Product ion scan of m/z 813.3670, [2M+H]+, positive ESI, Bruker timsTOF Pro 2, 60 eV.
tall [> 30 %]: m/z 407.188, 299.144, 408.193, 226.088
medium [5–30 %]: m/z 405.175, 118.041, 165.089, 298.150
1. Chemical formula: C23H23FN4O2
2. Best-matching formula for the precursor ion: C46H47F2N8O4+
3. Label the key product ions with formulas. 407.188 C23H24FN4O2+
4. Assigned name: N-[1-(3-fluoropyridin-2-yl)pyrrolidin-3-yl]-3-{[(6-methylpyridin-3-yl)oxy]methyl}benzamide
5. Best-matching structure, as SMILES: Cc1ccc(OCc2cccc(C(=O)NC3CCN(c4ncccc4F)C3)c2)cn1
